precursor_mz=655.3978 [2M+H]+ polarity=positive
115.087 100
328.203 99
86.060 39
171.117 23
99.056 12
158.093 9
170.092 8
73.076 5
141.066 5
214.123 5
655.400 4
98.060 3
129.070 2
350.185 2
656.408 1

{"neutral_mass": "327.1947", "formula": "C19H25N3O2", "rdbe": "9", "groups": "lactam, urea, benzene ring", "smiles": "C1CCc2ccccc2C12CC2CNC(=O)N1CCNC(=O)CC1", "instrument": "Bruker timsTOF Pro 2", "collision_energy": "20/40/60 eV combined", "ccs": "243.9"}
